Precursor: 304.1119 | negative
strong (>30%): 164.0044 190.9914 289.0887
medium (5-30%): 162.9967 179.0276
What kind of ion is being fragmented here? [M-H]-
Anyone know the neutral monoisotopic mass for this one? 305.1198
Candidate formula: C15H19N3O2S
Calculated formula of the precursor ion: C15H18N3O2S-
Which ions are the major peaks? 289.0887 C14H15N3O2S-, 190.9914 C8H3N2O2S-, 179.0276 C8H7N2OS-, 164.0044 C7H4N2OS-, 162.9967 C7H3N2OS-
Loss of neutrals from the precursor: CH3 (a methyl radical) to 289.0887
Total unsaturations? 8
Resolved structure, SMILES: COc1ccc2nc(NC(=O)CC3CCNCC3)sc2c1
Instrument: Orbitrap ID-X
CE: 45% (normalized)
